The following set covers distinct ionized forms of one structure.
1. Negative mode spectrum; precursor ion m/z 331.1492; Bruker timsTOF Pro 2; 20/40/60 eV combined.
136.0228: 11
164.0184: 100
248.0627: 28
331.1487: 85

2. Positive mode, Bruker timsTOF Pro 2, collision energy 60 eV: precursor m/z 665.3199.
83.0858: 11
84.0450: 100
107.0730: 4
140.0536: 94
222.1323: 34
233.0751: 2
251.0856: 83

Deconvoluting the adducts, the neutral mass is 332.1565 from 331.1492 as [M-H]-, 332.1563 from 665.3199 as [2M+H]+.
formula	C18H24N2O2S
fragments	from the [M-H]- precursor, 248.0627 C12H12N2O2S-; 164.0184 C8H6NOS-; 136.0228 C7H6NS-
smiles	Cc1cc(SC2CCCCC2)ccc1NC(=O)C1CCC(=O)N1
